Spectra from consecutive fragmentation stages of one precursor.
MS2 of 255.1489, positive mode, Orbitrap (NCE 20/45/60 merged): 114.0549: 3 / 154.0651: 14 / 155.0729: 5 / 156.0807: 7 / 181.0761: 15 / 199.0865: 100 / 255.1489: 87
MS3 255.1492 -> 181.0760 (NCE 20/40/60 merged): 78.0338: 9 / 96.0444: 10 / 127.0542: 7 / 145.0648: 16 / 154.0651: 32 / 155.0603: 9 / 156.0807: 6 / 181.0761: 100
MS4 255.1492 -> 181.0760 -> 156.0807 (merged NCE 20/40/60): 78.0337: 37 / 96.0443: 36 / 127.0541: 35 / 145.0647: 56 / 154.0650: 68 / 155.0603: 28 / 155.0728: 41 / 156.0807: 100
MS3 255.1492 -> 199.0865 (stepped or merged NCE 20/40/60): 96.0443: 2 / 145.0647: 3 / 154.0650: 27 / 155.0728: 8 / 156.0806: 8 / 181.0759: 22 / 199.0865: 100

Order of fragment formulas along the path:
C16H19N2O+ -(C4H10O)-> C12H9N2+
C16H19N2O+ -(C4H8)-> C12H11N2O+
Question: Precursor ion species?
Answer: [M+H]+
Question: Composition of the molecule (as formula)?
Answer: C16H18N2O
Question: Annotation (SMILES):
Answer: CC(C)(C)NC(=O)c1cccc(-c2ccncc2)c1
